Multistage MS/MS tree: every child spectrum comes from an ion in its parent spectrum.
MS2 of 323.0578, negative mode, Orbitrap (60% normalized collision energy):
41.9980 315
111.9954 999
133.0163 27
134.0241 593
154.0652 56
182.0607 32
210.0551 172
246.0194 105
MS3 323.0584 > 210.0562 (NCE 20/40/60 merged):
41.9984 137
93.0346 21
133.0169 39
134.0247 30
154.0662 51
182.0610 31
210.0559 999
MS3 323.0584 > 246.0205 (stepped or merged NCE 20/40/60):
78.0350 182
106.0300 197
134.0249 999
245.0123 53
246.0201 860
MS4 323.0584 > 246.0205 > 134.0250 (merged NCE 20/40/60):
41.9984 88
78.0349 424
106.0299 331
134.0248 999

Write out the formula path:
C18H12ClN2O2- -(C5H4ClN)-> C13H8NO2-
C18H12ClN2O2- -(C6H5)-> C12H7ClN2O2- -(C5H3ClN)-> C7H4NO2-
Question: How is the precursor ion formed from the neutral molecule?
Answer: [M-H]-
Question: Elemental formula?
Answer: C18H13ClN2O2
Question: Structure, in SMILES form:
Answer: O=C(Nc1ccc(Oc2ccccc2)cc1)c1ccnc(Cl)c1
